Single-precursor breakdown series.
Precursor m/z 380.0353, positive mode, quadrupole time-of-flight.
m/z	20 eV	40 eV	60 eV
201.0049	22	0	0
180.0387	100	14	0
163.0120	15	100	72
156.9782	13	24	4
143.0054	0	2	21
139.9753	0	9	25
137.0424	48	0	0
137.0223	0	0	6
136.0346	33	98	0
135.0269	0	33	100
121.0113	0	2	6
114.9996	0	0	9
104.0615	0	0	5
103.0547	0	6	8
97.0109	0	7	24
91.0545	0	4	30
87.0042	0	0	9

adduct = [M+H]+
formula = C13H12F3N3O3S2
smiles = CC1CC(NC(=O)c2cc(C(F)(F)F)n[nH]2)c2ccsc2S1(=O)=O
